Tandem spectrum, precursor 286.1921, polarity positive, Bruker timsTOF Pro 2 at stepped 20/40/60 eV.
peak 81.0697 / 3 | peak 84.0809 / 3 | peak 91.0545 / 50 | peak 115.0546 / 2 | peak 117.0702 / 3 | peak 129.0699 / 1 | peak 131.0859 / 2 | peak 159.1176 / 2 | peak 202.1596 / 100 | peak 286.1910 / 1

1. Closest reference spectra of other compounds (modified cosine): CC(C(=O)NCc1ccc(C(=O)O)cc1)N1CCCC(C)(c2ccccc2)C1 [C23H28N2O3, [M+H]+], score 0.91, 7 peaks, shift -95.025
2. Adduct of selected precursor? [M+H]+
3. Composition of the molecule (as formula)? C17H23N3O
4. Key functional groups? tertiary amine, benzene ring
5. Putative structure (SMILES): Cc1nnc(CN(C)C2CCCC2Cc2ccccc2)o1
